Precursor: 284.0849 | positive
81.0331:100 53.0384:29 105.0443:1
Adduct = [M+H]+
Neutral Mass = 283.0779
Formula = C15H13N3OS
Fragments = 81.0331 C5H5O+, 53.0384 C4H5+
Smiles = c1(-c2nc(C)cc(SCc3ccco3)n2)ccccn1
Instrument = Orbitrap ID-X
Collision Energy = 60% (normalized)
